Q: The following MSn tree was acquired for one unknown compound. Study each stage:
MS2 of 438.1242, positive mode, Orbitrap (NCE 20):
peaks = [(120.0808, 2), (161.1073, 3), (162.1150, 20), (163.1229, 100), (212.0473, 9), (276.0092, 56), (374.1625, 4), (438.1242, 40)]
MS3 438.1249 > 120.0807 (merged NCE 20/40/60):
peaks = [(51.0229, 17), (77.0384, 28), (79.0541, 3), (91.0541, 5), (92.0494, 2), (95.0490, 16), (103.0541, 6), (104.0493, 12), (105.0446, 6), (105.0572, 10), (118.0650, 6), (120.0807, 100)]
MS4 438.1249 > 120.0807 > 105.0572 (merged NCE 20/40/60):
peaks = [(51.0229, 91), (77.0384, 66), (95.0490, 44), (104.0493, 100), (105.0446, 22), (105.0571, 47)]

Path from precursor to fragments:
C20H25ClN3O4S+ -(C12H15ClN2O4S)-> C8H10N+ -(CH3)-> C7H7N+
{"adduct": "[M+H]+", "formula": "C20H24ClN3O4S", "smiles": "c1cccc(N2CCN(S(=O)(=O)CCNC(=O)COc3ccc(Cl)cc3)CC2)c1"}
